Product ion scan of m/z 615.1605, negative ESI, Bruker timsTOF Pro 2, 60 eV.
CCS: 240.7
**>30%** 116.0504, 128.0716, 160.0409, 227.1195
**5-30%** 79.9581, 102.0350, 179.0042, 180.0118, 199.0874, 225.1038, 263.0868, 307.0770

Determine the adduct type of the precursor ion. [2M-H]-
Monoisotopic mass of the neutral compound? 308.0831
So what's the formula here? C14H16N2O4S
Assigned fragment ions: 180.0118 C8H6NO2S-; 128.0716 C6H10NO2-; 116.0504 C8H6N-; 102.0350 C7H4N-; 79.9581 O3S-
Identify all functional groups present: carboxylic acid; nitrile; sulfonamide; benzene ring
Can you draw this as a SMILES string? N#Cc1cccc(CS(=O)(=O)N(CC(=O)O)C2CCC2)c1
